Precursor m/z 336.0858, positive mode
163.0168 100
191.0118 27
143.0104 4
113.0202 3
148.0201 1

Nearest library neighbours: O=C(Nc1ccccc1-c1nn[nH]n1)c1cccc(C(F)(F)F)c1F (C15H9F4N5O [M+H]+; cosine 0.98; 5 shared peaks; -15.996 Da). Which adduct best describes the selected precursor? [M+H]+. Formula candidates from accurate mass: C14H13F4NO4 (+1.4 ppm), C11H23ClFNO3S2 (-2.0 ppm), C10H15FN5O5P (-2.9 ppm), C12H10F5N5O (-6.1 ppm); 86 CHNOPSFCl formulas within 10 ppm. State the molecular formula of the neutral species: C14H13F4NO4. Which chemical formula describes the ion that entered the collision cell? C14H14F4NO4+. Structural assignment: COC(=O)C1CN(C(=O)c2ccc(F)cc2C(F)(F)F)CCO1. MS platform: Bruker timsTOF Pro 2. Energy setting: 60 eV. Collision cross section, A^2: 161.2.
